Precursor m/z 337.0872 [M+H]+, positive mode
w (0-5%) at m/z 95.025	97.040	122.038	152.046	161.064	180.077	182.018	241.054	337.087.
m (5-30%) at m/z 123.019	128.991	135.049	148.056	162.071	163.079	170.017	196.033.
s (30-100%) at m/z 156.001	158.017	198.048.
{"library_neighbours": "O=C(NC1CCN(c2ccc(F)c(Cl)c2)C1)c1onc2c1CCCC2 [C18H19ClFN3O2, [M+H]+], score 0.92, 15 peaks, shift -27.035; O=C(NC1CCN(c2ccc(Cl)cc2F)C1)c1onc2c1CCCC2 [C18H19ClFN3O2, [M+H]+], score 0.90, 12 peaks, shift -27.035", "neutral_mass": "336.0789", "formula": "C15H14ClFN4O2", "fragments": "198.048 C10H10ClFN+; 163.079 C10H10FN+; 158.017 C7H6ClFN+; 156.001 C7H4ClFN+; 123.019 C5H3N2O2+", "groups": "amide, aniline nitrogen, benzene ring, pyrrolidine, aryl fluoride, aryl chloride", "smiles": "O=C(NC1CCN(c2ccc(Cl)c(F)c2)C1)c1ccc(=O)[nH]n1", "instrument": "Bruker timsTOF Pro 2", "collision_energy": "40 eV"}
